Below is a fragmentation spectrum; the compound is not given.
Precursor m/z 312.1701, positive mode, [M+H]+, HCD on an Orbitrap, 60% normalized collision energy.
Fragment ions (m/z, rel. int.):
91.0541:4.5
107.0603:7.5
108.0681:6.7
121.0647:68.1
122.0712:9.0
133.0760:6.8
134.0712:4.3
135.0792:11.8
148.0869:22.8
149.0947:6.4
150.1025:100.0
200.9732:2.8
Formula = C18H21N3O2
Smiles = O=C(CCc1ccc(OC)cc1)N1CCNc2ncc(C)cc21
